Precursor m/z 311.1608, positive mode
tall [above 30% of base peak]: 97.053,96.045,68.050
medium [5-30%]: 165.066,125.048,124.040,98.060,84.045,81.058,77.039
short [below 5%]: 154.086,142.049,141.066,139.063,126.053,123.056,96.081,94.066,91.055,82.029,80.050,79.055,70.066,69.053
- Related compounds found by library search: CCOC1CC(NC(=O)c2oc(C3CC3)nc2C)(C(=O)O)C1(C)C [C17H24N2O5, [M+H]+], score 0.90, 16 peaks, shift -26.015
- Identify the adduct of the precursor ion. [M+H]+
- Which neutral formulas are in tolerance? C21H20F2 (+0.7 ppm), C15H22N2O5 (+2.1 ppm), C10H20F2N6O3 (-9.6 ppm); 29 CHNOPSFCl formulas within 10 ppm
- Formula: C15H22N2O5
- What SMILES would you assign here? CC1(C)C(OCC)CC1(NC(=O)c1oc(C)nc1C)C(=O)O
- MS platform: Bruker timsTOF Pro 2
- CE: 60 eV
- Collision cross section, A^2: 171.4
